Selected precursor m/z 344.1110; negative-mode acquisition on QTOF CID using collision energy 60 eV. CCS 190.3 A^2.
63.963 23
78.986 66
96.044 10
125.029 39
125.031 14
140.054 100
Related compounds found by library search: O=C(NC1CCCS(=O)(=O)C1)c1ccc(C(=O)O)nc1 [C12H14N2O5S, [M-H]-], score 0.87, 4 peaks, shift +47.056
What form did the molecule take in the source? [M-H]-
Chemical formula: C14H23N3O3S2
Annotated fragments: 140.054 C7H10NS-, 125.031 C6H7NS-, 96.044 C5H6NO-, 78.986 CH3O2S-, 63.963 O2S-
Name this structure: 1-[1-(4-tert-butyl-1,3-thiazol-2-yl)ethyl]-3-(1,1-dioxo-1lambda6-thiolan-3-yl)urea
What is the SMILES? O=C(NC1CCS(=O)(=O)C1)NC(C)c1nc(C(C)(C)C)cs1
